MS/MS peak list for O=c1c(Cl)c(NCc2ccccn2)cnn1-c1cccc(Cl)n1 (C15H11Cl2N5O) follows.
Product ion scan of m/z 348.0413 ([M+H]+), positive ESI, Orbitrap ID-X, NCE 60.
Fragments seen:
Tall: 92.0491 93.0570 110.0598 130.0053 131.0602 155.0006 156.0555. Medium: 132.0443.
